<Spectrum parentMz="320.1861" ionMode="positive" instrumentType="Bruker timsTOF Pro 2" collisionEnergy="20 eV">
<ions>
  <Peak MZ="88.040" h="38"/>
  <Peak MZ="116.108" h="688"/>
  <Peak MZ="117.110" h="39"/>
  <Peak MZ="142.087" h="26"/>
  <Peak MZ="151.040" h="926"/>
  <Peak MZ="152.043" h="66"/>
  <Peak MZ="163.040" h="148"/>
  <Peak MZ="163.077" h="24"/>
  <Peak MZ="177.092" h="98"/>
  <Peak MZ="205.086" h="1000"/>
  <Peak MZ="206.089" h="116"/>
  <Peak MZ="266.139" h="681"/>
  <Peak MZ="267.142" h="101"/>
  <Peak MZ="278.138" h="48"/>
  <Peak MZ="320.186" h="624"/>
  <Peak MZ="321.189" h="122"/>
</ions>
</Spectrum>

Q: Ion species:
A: [M+H]+
Q: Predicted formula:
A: C18H25NO4
Q: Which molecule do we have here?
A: 4-[2-(cyclopropylmethoxy)-4-methoxybenzoyl]-5-methyl-1,4-oxazepane
Q: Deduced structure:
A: O1CCC(C)N(C(=O)c2ccc(OC)cc2OCC2CC2)CC1
